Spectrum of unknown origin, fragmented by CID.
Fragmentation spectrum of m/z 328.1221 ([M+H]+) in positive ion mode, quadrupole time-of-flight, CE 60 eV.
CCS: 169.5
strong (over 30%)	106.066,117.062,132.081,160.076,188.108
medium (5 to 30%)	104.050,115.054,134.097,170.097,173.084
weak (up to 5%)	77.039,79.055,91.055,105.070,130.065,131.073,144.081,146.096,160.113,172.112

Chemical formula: C15H21NO5S. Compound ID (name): 2-(2,3-dihydroxypropanesulfonyl)-1-(1,2,3,4-tetrahydroquinolin-1-yl)propan-1-one. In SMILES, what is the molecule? CC(C(=O)N1CCCc2ccccc21)S(=O)(=O)CC(O)CO.
